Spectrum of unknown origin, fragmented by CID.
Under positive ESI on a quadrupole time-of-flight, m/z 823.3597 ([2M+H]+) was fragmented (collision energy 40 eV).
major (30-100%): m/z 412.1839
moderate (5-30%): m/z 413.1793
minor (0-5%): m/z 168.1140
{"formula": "C20H24F3N3O3", "groups": "amide; benzene ring; pyrazole; trifluoromethyl", "smiles": "Cc1c(CCC(=O)NC2(c3cccc(OC(F)(F)F)c3)CCOCC2)cnn1C"}
